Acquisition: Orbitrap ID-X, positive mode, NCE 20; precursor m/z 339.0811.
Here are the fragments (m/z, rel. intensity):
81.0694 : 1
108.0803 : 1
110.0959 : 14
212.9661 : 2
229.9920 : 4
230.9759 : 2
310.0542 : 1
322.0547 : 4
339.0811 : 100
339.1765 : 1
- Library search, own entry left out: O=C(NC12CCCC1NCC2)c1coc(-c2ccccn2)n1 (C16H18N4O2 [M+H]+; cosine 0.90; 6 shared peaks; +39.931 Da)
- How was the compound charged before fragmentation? [M+H]+
- What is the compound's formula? C14H19BrN4O
- Annotate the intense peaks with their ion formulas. 322.0547 C14H17BrN3O+; 229.9920 C7H9BrN3O+; 110.0959 C7H12N+
- Structural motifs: amide; secondary amine; pyrrolidine; pyrazole; aryl bromide
- Write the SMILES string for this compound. O=C(NC12CCCC1NCC2)c1nn2c(c1Br)CCC2
- Annotated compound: 3-bromo-N-{octahydrocyclopenta[b]pyrrol-3a-yl}-4H,5H,6H-pyrrolo[1,2-b]pyrazole-2-carboxamide
